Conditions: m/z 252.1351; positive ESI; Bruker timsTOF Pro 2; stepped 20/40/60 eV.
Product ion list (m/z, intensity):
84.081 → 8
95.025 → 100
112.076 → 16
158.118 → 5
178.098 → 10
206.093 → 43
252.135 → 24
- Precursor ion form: [M+H]+
- Elemental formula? C12H17N3O3
- SMILES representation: CCOC(=O)C1CCCN(C(=O)c2cc[nH]n2)C1
